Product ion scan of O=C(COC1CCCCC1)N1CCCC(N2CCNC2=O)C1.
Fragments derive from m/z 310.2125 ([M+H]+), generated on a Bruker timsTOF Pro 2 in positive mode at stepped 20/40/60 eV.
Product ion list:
{84.0820, 25} {96.0821, 3} {99.0562, 3} {142.0872, 12} {170.1296, 23} {210.1246, 8} {228.1350, 100} {310.2132, 12}
Ion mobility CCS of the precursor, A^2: 174.7
